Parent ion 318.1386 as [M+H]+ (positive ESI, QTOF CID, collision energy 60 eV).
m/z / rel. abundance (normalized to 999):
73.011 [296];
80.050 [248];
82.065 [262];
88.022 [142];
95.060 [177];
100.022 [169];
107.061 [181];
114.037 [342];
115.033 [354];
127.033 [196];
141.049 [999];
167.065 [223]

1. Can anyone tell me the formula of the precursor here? C15H20N5OS+
2. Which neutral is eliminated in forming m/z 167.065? C7H9N3O
3. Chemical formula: C15H19N5OS
4. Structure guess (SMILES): Cc1csc(N2CCN(CC(=O)Nc3cccnc3)CC2)n1
